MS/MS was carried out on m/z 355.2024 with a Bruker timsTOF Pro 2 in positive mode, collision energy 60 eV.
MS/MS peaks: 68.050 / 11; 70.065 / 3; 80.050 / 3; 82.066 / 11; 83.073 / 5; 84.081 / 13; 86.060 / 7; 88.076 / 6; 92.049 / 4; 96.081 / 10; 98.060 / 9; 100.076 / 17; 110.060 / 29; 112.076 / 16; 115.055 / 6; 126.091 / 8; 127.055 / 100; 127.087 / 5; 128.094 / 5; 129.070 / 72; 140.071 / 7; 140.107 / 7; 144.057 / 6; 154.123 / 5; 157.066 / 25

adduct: [M+H]+
formula: C21H26N2O3
smiles: CC1CN(C(=O)COc2ccc3ccccc3c2)CC1N1CCOCC1
